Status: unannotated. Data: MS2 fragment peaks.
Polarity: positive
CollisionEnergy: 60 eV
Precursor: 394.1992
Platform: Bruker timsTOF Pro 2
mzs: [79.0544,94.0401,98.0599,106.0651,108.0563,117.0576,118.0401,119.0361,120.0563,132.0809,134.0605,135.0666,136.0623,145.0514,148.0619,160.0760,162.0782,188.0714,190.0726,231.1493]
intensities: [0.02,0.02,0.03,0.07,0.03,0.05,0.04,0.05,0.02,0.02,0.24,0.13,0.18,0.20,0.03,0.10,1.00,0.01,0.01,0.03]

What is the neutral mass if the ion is [M+H]+? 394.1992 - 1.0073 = 393.1919 Da.
Formula: C20H23N7O2, +1.5 ppm, RDBE 13 (one of 77 candidates at 10 ppm).
Product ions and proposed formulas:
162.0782 C7H8N5+, loss of C13H16N2O2
160.0760 C10H10NO+, loss of C10H14N6O
145.0514 C7H5N4+, loss of C13H19N3O2
136.0623 C5H6N5+, loss of C15H18N2O2; protonated adenine
134.0605 C8H8NO+, loss of C12H16N6O
119.0361 C5H3N4+, loss of C15H21N3O2
117.0576 C8H7N+, loss of C12H17N6O2
106.0651 C7H8N+, loss of C13H16N6O2
The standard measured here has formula C20H23N7O2 and structure Cc1cc(C(=O)N2CCCC2)ccc1NC(=O)C(C)n1cnc2c(N)ncnc21.
